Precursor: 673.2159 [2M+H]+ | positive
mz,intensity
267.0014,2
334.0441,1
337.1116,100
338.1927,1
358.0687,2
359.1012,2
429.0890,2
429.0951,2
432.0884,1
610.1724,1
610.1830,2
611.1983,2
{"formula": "C12H15F3N4O4", "precursor_ion": "C24H31F6N8O8+", "fragments": "337.1116 C12H16F3N4O4+", "smiles": "COC(CC(=O)N1Cc2nnc(C)n2CC1C(=O)O)C(F)(F)F", "instrument": "Bruker timsTOF Pro 2", "collision_energy": "20 eV", "ccs": "241.9"}
